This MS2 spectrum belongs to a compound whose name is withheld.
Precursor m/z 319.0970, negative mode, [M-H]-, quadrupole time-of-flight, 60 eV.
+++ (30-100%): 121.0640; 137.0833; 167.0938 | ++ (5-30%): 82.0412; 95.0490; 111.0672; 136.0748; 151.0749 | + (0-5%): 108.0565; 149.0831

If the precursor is [M-H]-, then M = 319.0970 + 1.0073 = 320.1043 Da.
Mass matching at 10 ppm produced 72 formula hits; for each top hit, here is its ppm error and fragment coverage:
C15H17ClN4O2 +0.9 ppm, 100%
C10H18Cl2N8 +3.5 ppm, 100%
C11H10F2N10 -4.7 ppm, 100%
Spectrum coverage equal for C15H17ClN4O2 and C10H18Cl2N8. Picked C15H17ClN4O2, +0.9 ppm, RDBE 9.
Proposed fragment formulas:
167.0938 C7H11N4O-, loss of C8H5ClO
137.0833 C6H9N4-, loss of C9H7ClO2
136.0748 C8H10NO-, loss of C7H6ClN3O
121.0640 C8H9O-, loss of C7H7ClN4O
111.0672 C4H7N4-, loss of C11H9ClO2
108.0565 C5H6N3-, loss of C10H10ClNO2
82.0412 C3H4N3-, loss of C12H12ClNO2
For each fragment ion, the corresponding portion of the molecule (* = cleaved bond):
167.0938 *NCc1nnc(C2CCCO2)[nH]1
136.0748 *NC(=O)Cc1ccc(*)cc1
121.0640 *C(=O)Cc1ccc(*)cc1
82.0412 *Cc1nnc(*)[nH]1
The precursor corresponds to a C15H17ClN4O2 species with structure O=C(Cc1ccc(Cl)cc1)NCc1nnc(C2CCCO2)[nH]1.
